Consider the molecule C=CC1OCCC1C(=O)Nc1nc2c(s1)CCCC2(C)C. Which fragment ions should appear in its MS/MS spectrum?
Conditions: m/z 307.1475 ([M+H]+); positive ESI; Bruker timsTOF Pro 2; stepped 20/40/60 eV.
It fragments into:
mz 138.9965, rel 3, assignment C5H3N2OS+; mz 166.0566, rel 2, assignment C8H10N2S+; mz 179.0278, rel 3, assignment C8H7N2OS+; mz 181.0435, rel 2, assignment C8H9N2OS+; mz 183.0956, rel 3, assignment C9H15N2S+; mz 193.0435, rel 6, assignment C9H9N2OS+; mz 194.0512, rel 10, assignment C9H10N2OS+; mz 209.0751, rel 100, assignment C10H13N2OS+; mz 307.1483, rel 14, assignment C16H23N2O2S+.
